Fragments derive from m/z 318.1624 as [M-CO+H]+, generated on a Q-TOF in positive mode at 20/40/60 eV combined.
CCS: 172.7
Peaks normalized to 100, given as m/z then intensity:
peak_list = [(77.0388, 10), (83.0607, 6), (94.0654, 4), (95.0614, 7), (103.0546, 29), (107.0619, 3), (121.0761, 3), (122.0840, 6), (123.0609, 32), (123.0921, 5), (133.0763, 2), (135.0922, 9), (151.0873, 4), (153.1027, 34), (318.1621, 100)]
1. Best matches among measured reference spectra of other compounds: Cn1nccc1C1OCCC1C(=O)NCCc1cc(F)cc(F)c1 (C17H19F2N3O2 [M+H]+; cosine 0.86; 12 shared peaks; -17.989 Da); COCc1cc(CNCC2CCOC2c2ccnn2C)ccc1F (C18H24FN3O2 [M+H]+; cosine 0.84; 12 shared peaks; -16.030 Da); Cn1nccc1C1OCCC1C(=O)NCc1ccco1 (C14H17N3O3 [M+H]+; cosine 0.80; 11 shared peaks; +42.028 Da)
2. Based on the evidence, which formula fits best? C18H23N3O2S
3. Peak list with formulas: 153.1027 C8H13N2O+, 123.0921 C7H11N2+, 122.0840 C7H10N2+, 103.0546 C8H7+, 77.0388 C6H5+
4. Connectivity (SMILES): Cc1ncsc1C(=O)NC(Cc1ccccc1)CN1CCOCC1
